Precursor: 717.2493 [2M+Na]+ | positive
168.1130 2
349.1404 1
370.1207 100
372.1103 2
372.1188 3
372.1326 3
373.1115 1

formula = C17H21N3O3S
rdbe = 9
smiles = COc1cccc(SCC(=O)N2CCCC(c3nc(C)no3)C2)c1
name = 2-[(3-methoxyphenyl)sulfanyl]-1-[3-(3-methyl-1,2,4-oxadiazol-5-yl)piperidin-1-yl]ethan-1-one
instrument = Bruker timsTOF Pro 2
collision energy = 60 eV
ccs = 250.2
